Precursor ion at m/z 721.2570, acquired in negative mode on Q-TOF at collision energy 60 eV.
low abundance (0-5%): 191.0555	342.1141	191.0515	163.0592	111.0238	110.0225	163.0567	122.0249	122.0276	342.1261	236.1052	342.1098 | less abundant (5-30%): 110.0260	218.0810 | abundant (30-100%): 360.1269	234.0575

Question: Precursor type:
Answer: [2M-H]-
Question: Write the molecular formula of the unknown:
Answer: C19H20FNO5
Question: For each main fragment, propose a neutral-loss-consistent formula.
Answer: 342.1141 C19H17FNO4-, 234.0575 C12H9FNO3-, 218.0810 C12H12NO3-
Question: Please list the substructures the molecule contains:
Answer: carboxylic acid; amide; benzene ring; furan; aryl fluoride
Question: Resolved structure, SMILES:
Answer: O=C(NCC1(C(=O)O)CCCC1)c1ccc(COc2ccc(F)cc2)o1
